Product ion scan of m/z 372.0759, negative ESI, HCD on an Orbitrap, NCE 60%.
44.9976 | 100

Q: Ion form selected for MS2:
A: [M+HCOO]-
Q: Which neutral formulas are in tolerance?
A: C10H13F4N5OS (0.0 ppm), C17H14ClN3O2 (+0.7 ppm), C7H14F5N5O2S (-3.5 ppm); 34 CHNOPSFCl formulas within 5 ppm
Q: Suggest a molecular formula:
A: C17H14ClN3O2
Q: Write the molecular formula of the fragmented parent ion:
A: C18H15ClN3O4-
Q: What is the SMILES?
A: O=C(Cc1cc(-c2ccc(Cl)cc2)on1)NCc1ccccn1
